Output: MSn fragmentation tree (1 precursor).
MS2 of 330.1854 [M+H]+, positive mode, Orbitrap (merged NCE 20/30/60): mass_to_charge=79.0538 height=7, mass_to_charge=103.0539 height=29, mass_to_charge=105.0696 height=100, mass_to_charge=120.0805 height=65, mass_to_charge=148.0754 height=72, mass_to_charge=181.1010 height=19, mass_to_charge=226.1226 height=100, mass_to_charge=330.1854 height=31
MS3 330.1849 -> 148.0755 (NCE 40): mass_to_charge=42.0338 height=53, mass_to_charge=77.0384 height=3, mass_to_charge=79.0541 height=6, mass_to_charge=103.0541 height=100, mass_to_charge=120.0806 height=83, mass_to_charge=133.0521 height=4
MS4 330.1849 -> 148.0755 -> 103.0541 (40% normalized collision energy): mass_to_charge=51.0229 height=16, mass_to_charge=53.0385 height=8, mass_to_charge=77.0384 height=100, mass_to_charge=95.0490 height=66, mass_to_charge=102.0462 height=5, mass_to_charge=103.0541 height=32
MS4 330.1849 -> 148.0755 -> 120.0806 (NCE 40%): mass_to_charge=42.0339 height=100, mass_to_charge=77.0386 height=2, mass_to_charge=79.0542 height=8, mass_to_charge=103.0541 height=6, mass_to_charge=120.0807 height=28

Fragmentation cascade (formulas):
C23H24NO+ -(C14H14)-> C9H10NO+ -(CH3NO)-> C8H7+
C23H24NO+ -(C14H14)-> C9H10NO+ -(CO)-> C8H10N+
FORMULA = C23H23NO
SMILES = CC(NC(=O)C(C)(c1ccccc1)c1ccccc1)c1ccccc1
